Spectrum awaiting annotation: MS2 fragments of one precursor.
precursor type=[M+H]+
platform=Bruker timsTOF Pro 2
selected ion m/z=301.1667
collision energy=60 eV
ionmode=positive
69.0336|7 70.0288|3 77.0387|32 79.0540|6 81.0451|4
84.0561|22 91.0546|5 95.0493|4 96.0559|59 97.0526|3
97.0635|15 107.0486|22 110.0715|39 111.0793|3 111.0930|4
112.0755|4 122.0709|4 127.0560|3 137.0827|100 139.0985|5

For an [M+H]+ ion, the uncharged species has mass 301.1667 - 1.0073 = 300.1594 Da.
Accurate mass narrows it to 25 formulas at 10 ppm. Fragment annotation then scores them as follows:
C9H20N10S +0.4 ppm, 99%
C16H20N4O2 +2.7 ppm, 100%
C9H17FN10O +7.8 ppm, 100%
Equal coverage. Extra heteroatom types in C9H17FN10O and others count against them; C16H20N4O2 stands (+2.7 ppm, RDBE 9).
Main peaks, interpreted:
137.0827 C6H9N4+, loss of C10H12O2
110.0715 C5H8N3+, loss of C11H13NO2
107.0486 C7H7O+, loss of C9H14N4O
96.0559 C4H6N3+, loss of C12H15NO2
84.0561 C3H6N3+, loss of C13H15NO2
77.0387 C6H5+, loss of C10H16N4O2; phenyl
69.0336 C4H5O+, loss of C12H16N4O
Substructure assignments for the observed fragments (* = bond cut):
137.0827 *N1CCn2c(C)nnc2C1
107.0486 *COc1ccccc1
84.0561 *c1nnc(C)n1*
77.0387 *c1ccccc1
The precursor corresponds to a C16H20N4O2 species with structure Cc1nnc2n1CCN(C(=O)CCCOc1ccccc1)C2.
